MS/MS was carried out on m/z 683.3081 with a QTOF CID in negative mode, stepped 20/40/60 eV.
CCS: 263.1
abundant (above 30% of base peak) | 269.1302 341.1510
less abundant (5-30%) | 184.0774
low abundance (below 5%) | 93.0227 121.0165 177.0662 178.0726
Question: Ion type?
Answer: [2M-H]-
Question: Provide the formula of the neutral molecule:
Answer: C19H22N2O4
Question: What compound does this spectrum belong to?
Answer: 3-{1-[6-(benzyloxy)pyridin-3-yl]-N-(propan-2-yl)formamido}propanoic acid
Question: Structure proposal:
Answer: CC(C)N(CCC(=O)O)C(=O)c1ccc(OCc2ccccc2)nc1
